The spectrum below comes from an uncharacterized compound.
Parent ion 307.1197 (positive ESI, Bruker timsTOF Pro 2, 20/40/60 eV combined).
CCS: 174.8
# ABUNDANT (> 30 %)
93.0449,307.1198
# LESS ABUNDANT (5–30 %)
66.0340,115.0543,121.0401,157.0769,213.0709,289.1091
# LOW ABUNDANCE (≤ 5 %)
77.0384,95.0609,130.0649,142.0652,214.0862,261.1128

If [M+H]+ is correct, the neutral compound is 307.1197 - 1.0073 = 306.1124 Da.
Only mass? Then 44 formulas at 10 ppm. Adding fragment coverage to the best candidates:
C14H15FN4O3 -1.3 ppm, 100%
C8H16FN8O2P +2.1 ppm, 100%
C17H14N4O2 +2.4 ppm, 100%
Rather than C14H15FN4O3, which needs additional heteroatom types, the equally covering C17H14N4O2 is selected (+2.4 ppm, RDBE 13).
Assigned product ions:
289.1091 C17H13N4O+, loss of water (H2O)
157.0769 C10H9N2+, loss of C7H6N2O2
121.0401 C6H5N2O+, loss of C11H10N2O
93.0449 C5H5N2+, loss of C12H10N2O2
77.0384 C6H5+, loss of C11H10N4O2; phenyl
66.0340 C4H4N+, loss of C13H11N3O2
Annotated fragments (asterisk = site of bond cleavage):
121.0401 *C(=O)c1cnc(C)cn1
93.0449 *c1cnc(C)cn1
77.0384 *c1ccccc1
Final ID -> Cc1cnc(C(=O)Nc2cccnc2Oc2ccccc2)cn1 | C17H14N4O2
